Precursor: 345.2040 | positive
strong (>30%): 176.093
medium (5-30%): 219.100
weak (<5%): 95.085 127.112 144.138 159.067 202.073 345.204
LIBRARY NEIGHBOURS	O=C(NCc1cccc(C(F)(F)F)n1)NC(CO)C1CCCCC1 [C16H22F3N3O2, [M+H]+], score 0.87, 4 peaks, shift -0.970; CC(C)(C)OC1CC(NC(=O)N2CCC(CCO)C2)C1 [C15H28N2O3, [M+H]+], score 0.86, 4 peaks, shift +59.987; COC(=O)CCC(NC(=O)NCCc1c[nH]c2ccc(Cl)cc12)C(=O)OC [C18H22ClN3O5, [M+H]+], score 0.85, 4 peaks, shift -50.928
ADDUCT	[M+H]+
CANDIDATE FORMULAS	C11H30Cl2N8 (-0.9 ppm), C9H26ClFN10O (+1.1 ppm), C17H24N6O2 (+1.9 ppm), C17H32N2OS2 (+3.2 ppm), C16H29ClN4O2 (-3.4 ppm); 16 CHNOPSFCl formulas within 5 ppm
FORMULA	C17H24N6O2
SMILES	COCCC1(NC(=O)NCc2nc(-c3ccccn3)n[nH]2)CCCC1
INSTRUMENT	Orbitrap ID-X
COLLISION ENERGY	NCE 15%
